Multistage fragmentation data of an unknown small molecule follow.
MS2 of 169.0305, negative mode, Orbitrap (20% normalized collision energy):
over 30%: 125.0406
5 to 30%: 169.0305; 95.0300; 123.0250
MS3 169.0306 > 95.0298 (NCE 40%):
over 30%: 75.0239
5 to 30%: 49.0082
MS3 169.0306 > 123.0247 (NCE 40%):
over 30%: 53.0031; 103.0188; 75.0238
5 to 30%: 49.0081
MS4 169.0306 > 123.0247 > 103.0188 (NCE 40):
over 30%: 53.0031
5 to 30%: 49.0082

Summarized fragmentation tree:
C8H6FO3- -(C2H2O3)-> C6H4F-
C8H6FO3- -(CH2O2)-> C7H4FO- -(FH)-> C7H3O-
adduct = [M-H]-
formula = C8H7FO3
smiles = c1cc(C(O)C(=O)O)ccc1F
name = 4-Fluoromandelic acid
